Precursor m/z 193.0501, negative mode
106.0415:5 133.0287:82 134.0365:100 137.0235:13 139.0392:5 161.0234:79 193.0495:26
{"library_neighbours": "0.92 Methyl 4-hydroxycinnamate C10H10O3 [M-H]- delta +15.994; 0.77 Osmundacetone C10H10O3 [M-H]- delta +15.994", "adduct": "[M-H]-", "formula": "C10H10O4", "precursor_ion": "C10H9O4-", "class": "Phenylpropanoids and polyketides / Cinnamic acids and derivatives", "smiles": "COC(=O)C=Cc1ccc(O)c(O)c1", "name": "Methyl caffeate", "reported_from": "Actaea racemosa, Phellodendron chinense, Phellodendron amurense and others", "instrument": "Orbitrap ID-X", "collision_energy": "NCE 45"}
